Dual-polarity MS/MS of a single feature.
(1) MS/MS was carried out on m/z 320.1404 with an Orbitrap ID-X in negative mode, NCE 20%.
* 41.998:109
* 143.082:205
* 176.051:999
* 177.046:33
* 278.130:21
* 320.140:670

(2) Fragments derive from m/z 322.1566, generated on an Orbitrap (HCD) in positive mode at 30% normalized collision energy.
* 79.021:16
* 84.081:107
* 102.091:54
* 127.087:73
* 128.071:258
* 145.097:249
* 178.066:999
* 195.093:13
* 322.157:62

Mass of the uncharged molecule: 321.1477 from 320.1404 as [M-H]-; 321.1493 from 322.1566 as [M+H]+.
Formula: C16H20FN3O3
Fragments: from the [M+H]+ precursor, 178.066 C10H9FNO+; 145.097 C6H13N2O2+; 128.071 C6H10NO2+; 127.087 C6H11N2O+; 84.081 C5H10N+
Smiles: O=C(NC1CC(=O)N(c2cccc(F)c2)C1)N1CCC(O)CC1
